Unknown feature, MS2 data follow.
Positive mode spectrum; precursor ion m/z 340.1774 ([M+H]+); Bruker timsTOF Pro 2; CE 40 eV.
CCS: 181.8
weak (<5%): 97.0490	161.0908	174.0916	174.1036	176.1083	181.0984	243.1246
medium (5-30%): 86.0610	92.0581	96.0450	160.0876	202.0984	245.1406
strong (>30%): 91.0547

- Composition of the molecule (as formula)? C18H21N5O2
- Annotation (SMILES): Cc1oncc1CN1CCOCC1c1ncn(Cc2ccccc2)n1
- Putative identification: 3-(1-benzyl-1H-1,2,4-triazol-3-yl)-4-[(5-methyl-1,2-oxazol-4-yl)methyl]morpholine
